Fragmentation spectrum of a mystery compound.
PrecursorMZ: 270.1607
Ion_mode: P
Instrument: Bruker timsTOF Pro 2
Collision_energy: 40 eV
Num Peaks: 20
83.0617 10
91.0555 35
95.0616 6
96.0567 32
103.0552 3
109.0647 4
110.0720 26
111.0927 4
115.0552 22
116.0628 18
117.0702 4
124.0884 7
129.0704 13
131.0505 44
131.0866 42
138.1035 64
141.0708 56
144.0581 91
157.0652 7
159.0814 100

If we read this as [M+H]+, the neutral should be 270.1607 - 1.0073 = 269.1534 Da.
There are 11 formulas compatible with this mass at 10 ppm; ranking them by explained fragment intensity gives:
C16H19N3O +2.3 ppm, 100%
C9H16FN9 +8.0 ppm, 77%
C13H20FN3O2 -2.0 ppm, 59%
Fragment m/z 144.0581 (C8H6N3+) is derivable from C16H19N3O only; C9H16FN9 lacks the atoms for it.
The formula C16H19N3O best accounts for the observed fragments, at +2.3 ppm and RDBE 9.
Annotated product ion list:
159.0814 C11H11O+, loss of C5H9N3
144.0581 C8H6N3+, loss of C8H14O
141.0708 C11H9+, loss of C5H11N3O
138.1035 C7H12N3+, loss of C9H8O
131.0866 C10H11+, loss of C6H9N3O
131.0505 C9H7O+, loss of C7H13N3
91.0555 C7H7+, loss of C9H13N3O; benzyl/tropylium
Candidate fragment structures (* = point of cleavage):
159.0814 *C(C)C1=Cc2ccccc2OC1
138.1035 *C(C)Nc1cnn(CC)c1
131.0505 *C1=Cc2ccccc2OC1
Our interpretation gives N-[1-(2H-chromen-3-yl)ethyl]-1-ethyl-1H-pyrazol-4-amine (C16H19N3O): CCn1cc(NC(C)C2=Cc3ccccc3OC2)cn1
